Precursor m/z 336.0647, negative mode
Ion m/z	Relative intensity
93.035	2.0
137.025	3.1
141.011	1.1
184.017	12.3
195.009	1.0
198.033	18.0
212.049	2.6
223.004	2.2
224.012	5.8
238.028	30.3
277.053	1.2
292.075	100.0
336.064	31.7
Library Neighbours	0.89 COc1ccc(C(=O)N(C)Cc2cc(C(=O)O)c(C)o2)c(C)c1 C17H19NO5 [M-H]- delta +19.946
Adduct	[M-H]-
Neutral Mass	337.0717
Formula	C16H16ClNO5
Groups	carboxylic acid; amide; methoxy; benzene ring; furan; aryl chloride
Smiles	COc1cc(C(=O)N(C)Cc2cc(C(=O)O)c(C)o2)ccc1Cl
Instrument	Bruker timsTOF Pro 2
Collision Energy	20 eV
Ccs	192.1
